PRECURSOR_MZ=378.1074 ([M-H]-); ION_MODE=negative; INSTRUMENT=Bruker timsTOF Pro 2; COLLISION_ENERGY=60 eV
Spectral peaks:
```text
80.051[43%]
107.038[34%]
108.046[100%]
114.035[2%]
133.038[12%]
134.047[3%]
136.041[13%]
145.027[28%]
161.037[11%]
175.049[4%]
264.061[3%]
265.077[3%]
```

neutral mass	379.1144
precursor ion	C18H15F3N3O3-
fragments	145.027 C7H4F3-, 134.047 C7H6N2O-, 108.046 C6H6NO-, 107.038 C6H5NO-, 80.051 C5H6N-
formula	C18H16F3N3O3
rdbe	11
groups	amide, lactam, phenol, benzene ring, pyridine, piperazine, trifluoromethyl
smiles	Cc1cc(C(=O)N2CCNC(=O)C2c2ccc(C(F)(F)F)cc2)cc(O)n1
